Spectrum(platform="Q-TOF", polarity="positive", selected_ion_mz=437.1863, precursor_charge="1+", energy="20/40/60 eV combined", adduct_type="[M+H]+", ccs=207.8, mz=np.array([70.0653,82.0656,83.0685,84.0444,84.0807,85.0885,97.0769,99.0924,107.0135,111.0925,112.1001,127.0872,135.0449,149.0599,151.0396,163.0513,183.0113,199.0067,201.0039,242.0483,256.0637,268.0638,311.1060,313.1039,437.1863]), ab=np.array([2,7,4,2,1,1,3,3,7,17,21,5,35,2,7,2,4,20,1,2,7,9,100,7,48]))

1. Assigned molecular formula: C20H28N4O5S
2. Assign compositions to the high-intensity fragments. 311.1060 C14H19N2O4S+; 268.0638 C12H14NO4S+; 256.0637 C11H14NO4S+; 135.0449 C8H7O2+; 112.1001 C6H12N2+; 111.0925 C6H11N2+; 107.0135 C6H3O2+; 82.0656 C5H8N+
3. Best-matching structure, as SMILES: CC(C)(C)c1nc(CN2CCCN(S(=O)(=O)c3ccc4c(c3)OCCO4)CC2)no1
